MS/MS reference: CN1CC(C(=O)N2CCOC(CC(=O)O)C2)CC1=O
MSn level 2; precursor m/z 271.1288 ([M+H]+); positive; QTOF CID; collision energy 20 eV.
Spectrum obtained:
**MAJOR** 228.0874 [C10H14NO5+],271.1295 [C12H19N2O5+]
**MODERATE** 98.0609 [C5H8NO+],128.0714 [C6H10NO2+],144.0663 [C6H10NO3+],146.0818 [C6H12NO3+],200.0922 [C9H14NO4+],211.1085 [C10H15N2O3+],253.1196 [C12H17N2O4+]
**MINOR** 86.0610 [C4H8NO+],110.0606 [C6H8NO+],126.0560 [C6H8NO2+],168.0662 [C8H10NO3+]
